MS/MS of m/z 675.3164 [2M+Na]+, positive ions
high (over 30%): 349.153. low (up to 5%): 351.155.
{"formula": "C19H22N2O3", "fragments": "349.153 C19H22N2NaO3+", "instrument": "Bruker timsTOF Pro 2", "collision_energy": "40 eV", "ccs": "248.9"}
